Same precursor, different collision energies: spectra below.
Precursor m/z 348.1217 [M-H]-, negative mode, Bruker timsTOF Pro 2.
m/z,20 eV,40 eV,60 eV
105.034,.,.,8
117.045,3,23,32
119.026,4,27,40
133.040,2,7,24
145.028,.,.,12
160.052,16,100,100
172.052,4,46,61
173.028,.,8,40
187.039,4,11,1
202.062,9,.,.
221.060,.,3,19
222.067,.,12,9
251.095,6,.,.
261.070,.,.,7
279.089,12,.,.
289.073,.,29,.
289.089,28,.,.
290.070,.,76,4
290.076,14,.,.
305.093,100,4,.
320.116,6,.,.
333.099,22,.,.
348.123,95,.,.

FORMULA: C17H15N7O2
SMILES: COc1ccc(NC(=O)c2ccc3nccn3c2)cc1-n1nnnc1C
